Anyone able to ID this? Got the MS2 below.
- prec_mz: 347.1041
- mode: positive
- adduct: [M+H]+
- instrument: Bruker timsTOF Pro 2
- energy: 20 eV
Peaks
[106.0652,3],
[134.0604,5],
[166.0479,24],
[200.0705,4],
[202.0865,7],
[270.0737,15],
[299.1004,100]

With [M+H]+ as the ion type, we get M = 347.1041 - 1.0073 = 346.0968.
Formula: C15H17F3N2O2S, +1.6 ppm, RDBE 7 (one of 100 candidates at 10 ppm).
Annotated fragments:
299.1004 C14H14F3N2O2+, loss of methanethiol (CH4S)
270.0737 C13H11F3NO2+, loss of C2H7NS
202.0865 C12H12NO2+, loss of C3H6F3NS
200.0705 C12H10NO2+, loss of C3H8F3NS
166.0479 C6H7F3NO+, loss of C9H11NOS
134.0604 C8H8NO+, loss of C7H10F3NOS
Proposed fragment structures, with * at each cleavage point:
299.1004 *Cc1cccc(NC(=O)C2CC(=O)N(CC(F)(F)F)C2)c1
166.0479 *C1CC(=O)N(CC(F)(F)F)C1
134.0604 *Cc1cccc(NC(*)=O)c1
Identified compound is N-{3-[(methylsulfanyl)methyl]phenyl}-5-oxo-1-(2,2,2-trifluoroethyl)pyrrolidine-3-carboxamide; C15H17F3N2O2S; CSCc1cccc(NC(=O)C2CC(=O)N(CC(F)(F)F)C2)c1
